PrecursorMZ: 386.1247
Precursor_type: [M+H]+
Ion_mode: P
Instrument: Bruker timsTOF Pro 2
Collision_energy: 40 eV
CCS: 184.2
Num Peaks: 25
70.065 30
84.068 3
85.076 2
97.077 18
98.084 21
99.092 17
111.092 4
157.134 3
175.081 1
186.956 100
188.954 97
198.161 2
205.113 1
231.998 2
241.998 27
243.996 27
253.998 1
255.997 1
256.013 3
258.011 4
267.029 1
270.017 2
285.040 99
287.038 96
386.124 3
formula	C17H25BrFN3O
smiles	CCC(C)NC(=O)CN1CCN(Cc2ccc(Br)cc2F)CC1
